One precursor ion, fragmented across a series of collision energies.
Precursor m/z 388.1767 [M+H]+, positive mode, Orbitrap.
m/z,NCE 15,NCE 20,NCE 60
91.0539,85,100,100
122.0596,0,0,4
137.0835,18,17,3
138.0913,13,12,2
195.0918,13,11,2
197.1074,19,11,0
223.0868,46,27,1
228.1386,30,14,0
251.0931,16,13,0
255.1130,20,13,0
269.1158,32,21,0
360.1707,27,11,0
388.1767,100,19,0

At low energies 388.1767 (C22H22N5O2+) dominates the spectrum; 91.0539 (C7H7+) does so at high energies.
Question: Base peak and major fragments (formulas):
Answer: 251.0931 C14H11N4O+; 138.0913 C8H12NO+; 137.0835 C8H11NO+; 91.0539 C7H7+
Question: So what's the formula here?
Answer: C22H21N5O2
Question: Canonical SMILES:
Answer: COc1ccc(C)cc1NC(=O)c1nnn(Cc2ccccc2)c1-n1cccc1
